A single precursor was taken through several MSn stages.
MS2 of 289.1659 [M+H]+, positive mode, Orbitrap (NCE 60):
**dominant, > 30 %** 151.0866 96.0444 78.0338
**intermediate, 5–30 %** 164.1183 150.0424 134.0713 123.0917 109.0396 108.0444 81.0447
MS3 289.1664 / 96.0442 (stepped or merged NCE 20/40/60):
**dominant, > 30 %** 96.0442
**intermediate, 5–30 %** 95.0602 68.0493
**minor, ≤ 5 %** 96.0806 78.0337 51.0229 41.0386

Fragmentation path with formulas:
C15H21N4O2+, minus C10H15N3O gives C5H6NO+
formula: C15H20N4O2
smiles: N(C)(C(=O)c1cc(C(C)C)nn1C)c1ncccc1OC
